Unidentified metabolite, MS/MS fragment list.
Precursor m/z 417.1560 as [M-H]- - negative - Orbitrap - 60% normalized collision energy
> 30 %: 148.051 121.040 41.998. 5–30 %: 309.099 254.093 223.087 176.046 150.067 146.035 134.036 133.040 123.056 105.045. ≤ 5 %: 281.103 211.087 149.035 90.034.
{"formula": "C23H22N4O4", "smiles": "c1(CNC(=O)OCc2ccccc2)ccc(C(=O)N2CCc3c(nc[nH]c3=O)C2)cc1"}
